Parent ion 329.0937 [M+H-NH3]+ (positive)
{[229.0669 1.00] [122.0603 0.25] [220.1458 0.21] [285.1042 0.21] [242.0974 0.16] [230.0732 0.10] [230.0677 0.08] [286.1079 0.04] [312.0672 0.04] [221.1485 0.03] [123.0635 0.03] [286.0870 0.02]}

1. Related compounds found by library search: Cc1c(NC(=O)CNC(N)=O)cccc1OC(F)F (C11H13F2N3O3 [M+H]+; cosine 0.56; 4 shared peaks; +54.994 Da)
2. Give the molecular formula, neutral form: C17H16FN3O4
3. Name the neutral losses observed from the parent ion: H3N (ammonia) to 312.0672
4. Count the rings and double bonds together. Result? 11
5. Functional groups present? amide, methoxy, benzene ring, aryl fluoride
6. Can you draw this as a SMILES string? c1c(-c2ccc(OC)cc2)ccc(C(=O)NC(C(N)=O)C(N)=O)c1F
7. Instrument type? Bruker timsTOF Pro 2
8. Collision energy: 20 eV
9. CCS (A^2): 175.7
